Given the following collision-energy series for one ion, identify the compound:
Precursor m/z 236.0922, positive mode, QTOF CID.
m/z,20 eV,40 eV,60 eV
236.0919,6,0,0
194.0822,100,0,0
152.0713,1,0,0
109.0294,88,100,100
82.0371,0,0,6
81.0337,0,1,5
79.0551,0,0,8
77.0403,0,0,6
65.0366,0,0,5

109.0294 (C6H5O2+) becomes the base peak at high energy, while 194.0822 (C10H12NO3+) holds that role at low energy.
- Anyone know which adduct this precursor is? [M+H-H2O]+
- MS2 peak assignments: 194.0822 C10H12NO3+; 109.0294 C6H5O2+
- State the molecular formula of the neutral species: C12H15NO5
- Which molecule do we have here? 2-[4-(3-methylfuran-2-carbonyl)morpholin-3-yl]acetic acid
- In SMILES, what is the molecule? Cc1ccoc1C(=O)N1CCOCC1CC(=O)O
